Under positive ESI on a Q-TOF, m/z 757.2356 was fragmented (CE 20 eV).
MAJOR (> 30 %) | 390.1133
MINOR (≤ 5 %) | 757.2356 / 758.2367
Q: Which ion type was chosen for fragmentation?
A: [2M+Na]+
Q: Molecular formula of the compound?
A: C21H21NO3S
